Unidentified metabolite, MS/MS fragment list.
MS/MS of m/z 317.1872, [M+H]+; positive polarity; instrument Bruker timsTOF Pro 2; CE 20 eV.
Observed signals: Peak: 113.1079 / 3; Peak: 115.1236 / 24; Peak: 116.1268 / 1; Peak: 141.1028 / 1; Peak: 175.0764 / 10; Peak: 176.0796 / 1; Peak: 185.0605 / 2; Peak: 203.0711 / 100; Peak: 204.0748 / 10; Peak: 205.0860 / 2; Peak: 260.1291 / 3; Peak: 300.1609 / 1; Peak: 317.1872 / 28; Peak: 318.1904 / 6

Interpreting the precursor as [M+H]+ gives M = 317.1872 - 1.0073, i.e. 316.1799 Da.
26 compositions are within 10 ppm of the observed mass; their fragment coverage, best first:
C18H24N2O3 +3.9 ppm, 87%
C8H22F2N8O3 +5.2 ppm, 81%
C16H26F2N2S +4.6 ppm, 80%
C13H25ClN6O +6.6 ppm, 27%
Result: C18H24N2O3 explains the most MS/MS signal at +3.9 ppm, RDBE 8.
Consistent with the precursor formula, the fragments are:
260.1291 C15H18NO3+, loss of C3H7N
203.0711 C12H11O3+, loss of C6H14N2
175.0764 C11H11O2+, loss of C7H14N2O
115.1236 C6H15N2+, loss of C12H10O3
113.1079 C6H13N2+, loss of C12H12O3
Product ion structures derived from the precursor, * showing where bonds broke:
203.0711 *C(=O)C1CC1c1ccc2c(c1)OCCO2
175.0764 *C1CC1c1ccc2c(c1)OCCO2
115.1236 *N1CC(C)NC(C)C1
113.1079 *N1CC(C)NC(C)C1
Solution: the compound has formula C18H24N2O3 and SMILES CC1CN(C(=O)C2CC2c2ccc3c(c2)OCCO3)CC(C)N1.
